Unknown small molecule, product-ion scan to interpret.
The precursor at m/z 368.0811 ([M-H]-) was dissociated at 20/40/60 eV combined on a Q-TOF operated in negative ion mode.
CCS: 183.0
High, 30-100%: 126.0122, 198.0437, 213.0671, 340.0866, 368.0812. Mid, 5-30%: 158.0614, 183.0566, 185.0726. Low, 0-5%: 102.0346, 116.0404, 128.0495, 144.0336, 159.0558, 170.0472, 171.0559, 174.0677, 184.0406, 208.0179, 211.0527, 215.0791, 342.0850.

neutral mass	369.0880
precursor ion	C19H15ClN3O3-
fragments	340.0866 C18H15ClN3O2-; 213.0671 C12H9N2O2-; 185.0726 C11H9N2O-; 184.0406 C11H6NO2-; 183.0566 C11H7N2O-; 159.0558 C9H7N2O-; 158.0614 C10H8NO-; 126.0122 C6H5ClN-
neutral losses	CO (carbon monoxide) to 340.0866
formula	C19H16ClN3O3
rdbe	13
groups	amide; lactam; benzene ring; aryl chloride
smiles	CN1C(=O)c2ccccc2N2C(=O)CCC12C(=O)Nc1ccc(Cl)cc1
name	N-(4-chlorophenyl)-4-methyl-1,5-dioxo-1H,2H,3H,3aH,4H,5H-pyrrolo[1,2-a]quinazoline-3a-carboxamide
